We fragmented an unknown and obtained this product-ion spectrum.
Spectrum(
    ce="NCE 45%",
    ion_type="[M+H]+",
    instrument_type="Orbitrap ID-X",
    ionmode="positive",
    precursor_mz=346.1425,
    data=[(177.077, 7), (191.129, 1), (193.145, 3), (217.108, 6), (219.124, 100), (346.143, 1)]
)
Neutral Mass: 345.1356
Precursor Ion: C17H21ClN5O+
Fragments: 219.124 C11H15N4O+; 217.108 C11H13N4O+; 177.077 C8H9N4O+
Formula: C17H20ClN5O
Rdbe: 10
Smiles: Cc1nc(N2CCCC2)nc(C)c1NC(=O)Nc1ccccc1Cl
